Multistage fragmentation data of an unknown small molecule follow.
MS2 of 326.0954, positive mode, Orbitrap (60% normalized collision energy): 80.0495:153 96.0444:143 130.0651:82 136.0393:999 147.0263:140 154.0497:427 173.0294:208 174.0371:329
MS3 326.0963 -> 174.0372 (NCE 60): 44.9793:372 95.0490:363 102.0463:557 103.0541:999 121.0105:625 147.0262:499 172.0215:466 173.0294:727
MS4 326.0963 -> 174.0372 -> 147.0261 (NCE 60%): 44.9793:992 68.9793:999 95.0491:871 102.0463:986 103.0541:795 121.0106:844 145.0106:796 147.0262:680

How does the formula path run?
C17H16N3O2S+ -(C7H8N2O2)-> C10H8NS+ -(CHN)-> C9H7S+
Q: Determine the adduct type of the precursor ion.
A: [M+H]+
Q: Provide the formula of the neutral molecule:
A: C17H15N3O2S
Q: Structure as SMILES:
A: COc1ncccc1C(=O)NCc1cncc(-c2ccsc2)c1
